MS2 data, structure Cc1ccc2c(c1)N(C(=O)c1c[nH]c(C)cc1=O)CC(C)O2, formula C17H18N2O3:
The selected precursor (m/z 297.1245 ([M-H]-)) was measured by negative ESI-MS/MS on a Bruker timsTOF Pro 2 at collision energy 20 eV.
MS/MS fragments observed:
strong (>30%): 162.0923 [C10H12NO-] 297.1248 [C17H17N2O3-]
medium (5-30%): 108.0463 [C6H6NO-] 121.0540 [C7H7NO-] 164.0715 [C9H10NO2-]
weak (<5%): 122.0609 [C7H8NO-] 253.1345 [C16H17N2O-]
Collision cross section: 173.0
